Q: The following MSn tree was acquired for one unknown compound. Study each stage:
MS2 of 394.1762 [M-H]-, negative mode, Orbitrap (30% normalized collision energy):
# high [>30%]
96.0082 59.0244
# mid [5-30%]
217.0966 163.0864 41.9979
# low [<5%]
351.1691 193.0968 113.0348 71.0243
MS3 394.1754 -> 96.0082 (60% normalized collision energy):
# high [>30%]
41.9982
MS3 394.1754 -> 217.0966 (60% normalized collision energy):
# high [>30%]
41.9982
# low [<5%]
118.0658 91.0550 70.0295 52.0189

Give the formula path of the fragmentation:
C22H24N3O4- -(C18H22N2O2)-> C4H2NO2-
C22H24N3O4- -(C10H11NO2)-> C12H13N2O2-
Formula	C22H25N3O4
Smiles	O=C(CC1NC(=O)N(CCc2ccccc2)C1=O)NC(CO)Cc1ccccc1
